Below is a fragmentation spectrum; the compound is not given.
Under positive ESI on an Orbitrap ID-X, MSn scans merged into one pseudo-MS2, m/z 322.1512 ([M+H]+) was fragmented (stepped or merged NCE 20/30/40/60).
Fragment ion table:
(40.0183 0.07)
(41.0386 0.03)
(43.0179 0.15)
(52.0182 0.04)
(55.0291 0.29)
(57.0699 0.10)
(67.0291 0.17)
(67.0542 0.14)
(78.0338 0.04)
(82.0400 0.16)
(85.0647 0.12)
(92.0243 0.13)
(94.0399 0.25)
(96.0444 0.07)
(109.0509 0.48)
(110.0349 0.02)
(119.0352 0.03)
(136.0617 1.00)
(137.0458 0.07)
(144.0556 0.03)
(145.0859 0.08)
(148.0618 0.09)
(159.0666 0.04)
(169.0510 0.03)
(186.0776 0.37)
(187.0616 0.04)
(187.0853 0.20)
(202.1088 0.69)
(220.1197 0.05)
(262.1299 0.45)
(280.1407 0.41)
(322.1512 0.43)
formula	C14H19N5O4
groups	ester; imidazole; pyrimidine
smiles	CC(=O)OCC(CCn1cnc2cnc(N)nc21)COC(C)=O
name	famciclovir
